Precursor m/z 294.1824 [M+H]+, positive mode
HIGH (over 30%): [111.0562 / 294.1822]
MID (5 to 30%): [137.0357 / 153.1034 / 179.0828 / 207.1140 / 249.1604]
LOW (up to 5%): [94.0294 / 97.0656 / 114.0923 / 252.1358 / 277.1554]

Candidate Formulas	C13H28NO4P (-1.6 ppm), C15H23N3O3 (+4.0 ppm), C13H25F2N3S (+4.8 ppm), C12H27N3O3S (-7.5 ppm); 14 CHNOPSFCl formulas within 10 ppm
Formula	C15H23N3O3
Neutral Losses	CH3NO (formamide (or NH3 + CO)) to 249.1604
Groups	amide; primary amine; pyridine
Smiles	CCCOc1cncc(NC(=O)C(N)C2CCOCC2)c1
Instrument	Bruker timsTOF Pro 2
Collision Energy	20/40/60 eV combined
